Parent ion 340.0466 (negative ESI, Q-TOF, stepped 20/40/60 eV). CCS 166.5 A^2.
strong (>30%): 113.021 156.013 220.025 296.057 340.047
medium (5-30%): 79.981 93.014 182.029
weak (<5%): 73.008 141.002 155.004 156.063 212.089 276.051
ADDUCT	[M-H]-
NEUTRAL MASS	341.0533
CANDIDATE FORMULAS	C15H13F2NO4S (+1.6 ppm), C7H12ClF4N5O4 (+7.3 ppm), C12H15Cl2F2N3O2 (+8.6 ppm); 99 CHNOPSFCl formulas within 10 ppm
FORMULA	C15H13F2NO4S
FRAGMENTS	296.057 C14H12F2NO2S-; 220.025 C8H8F2NO2S-; 156.013 C6H6NO2S-; 141.002 C6H5O2S-; 113.021 C6H3F2-; 93.014 C6H2F-; 79.981 H2NO2S-
NEUTRAL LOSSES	CO2 (carbon dioxide) to 296.057
RDBE	9
GROUPS	carboxylic acid, sulfonamide, benzene ring, aryl fluoride
SMILES	CC(NS(=O)(=O)c1cccc(C(=O)O)c1)c1cc(F)ccc1F
NAME	3-{[1-(2,5-difluorophenyl)ethyl]sulfamoyl}benzoic acid
